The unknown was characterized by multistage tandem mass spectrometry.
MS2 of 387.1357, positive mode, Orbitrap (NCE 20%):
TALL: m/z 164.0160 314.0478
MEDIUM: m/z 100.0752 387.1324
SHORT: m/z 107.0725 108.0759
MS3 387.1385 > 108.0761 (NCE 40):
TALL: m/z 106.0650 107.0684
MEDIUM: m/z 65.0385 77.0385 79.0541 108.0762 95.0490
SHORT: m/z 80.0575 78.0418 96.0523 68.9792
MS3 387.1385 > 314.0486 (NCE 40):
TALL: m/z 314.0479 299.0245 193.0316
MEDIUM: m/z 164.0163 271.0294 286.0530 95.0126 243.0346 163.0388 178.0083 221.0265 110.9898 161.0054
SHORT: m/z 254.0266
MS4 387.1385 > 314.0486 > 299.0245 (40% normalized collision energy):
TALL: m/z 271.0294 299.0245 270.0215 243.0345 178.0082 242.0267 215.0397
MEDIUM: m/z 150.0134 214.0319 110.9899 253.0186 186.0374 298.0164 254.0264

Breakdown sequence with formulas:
C20H23N2O4S+ -(C4H11N)-> C16H12NO4S+ -(CH3)-> C15H9NO4S+
1. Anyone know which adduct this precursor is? [M+H]+
2. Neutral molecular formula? C20H22N2O4S
3. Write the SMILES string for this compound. CCN(CC)C(=O)c1ccc(OCc2csc(-c3ccco3)n2)c(OC)c1
4. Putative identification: N,N-diethyl-4-{[2-(2-furyl)-1,3-thiazol-4-yl]methoxy}-3-methoxybenzamide
